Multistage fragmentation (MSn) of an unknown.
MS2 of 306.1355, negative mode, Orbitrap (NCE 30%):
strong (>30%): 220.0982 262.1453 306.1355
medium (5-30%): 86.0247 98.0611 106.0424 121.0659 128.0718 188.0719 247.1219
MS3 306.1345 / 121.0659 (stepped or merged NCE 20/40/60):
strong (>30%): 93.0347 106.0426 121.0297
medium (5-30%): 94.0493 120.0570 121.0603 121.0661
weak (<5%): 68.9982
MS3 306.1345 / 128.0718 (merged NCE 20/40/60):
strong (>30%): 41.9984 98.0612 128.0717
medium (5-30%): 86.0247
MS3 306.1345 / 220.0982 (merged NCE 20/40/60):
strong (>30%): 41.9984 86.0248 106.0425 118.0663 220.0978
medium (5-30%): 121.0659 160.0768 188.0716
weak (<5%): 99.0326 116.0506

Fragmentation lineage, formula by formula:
C16H20NO5-, minus C8H11NO4 gives C8H9O-
C16H20NO5-, minus C10H10O3 gives C6H10NO2-
C16H20NO5-, minus C4H6O2 gives C12H14NO3-
The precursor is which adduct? [M-H]-. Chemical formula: C16H21NO5. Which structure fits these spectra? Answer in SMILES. COc1cc(C(=O)O)ccc1CCNC(=O)C1(C)CCCO1.
